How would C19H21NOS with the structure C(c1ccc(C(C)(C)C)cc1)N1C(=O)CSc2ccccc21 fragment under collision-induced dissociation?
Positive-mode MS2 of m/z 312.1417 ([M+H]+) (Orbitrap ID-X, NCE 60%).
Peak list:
m/z	int
55.0540	69
91.0538	223
105.0694	538
107.0849	81
117.0568	64
117.0694	189
119.0851	531
132.0930	718
147.1164	1000
150.0368	90
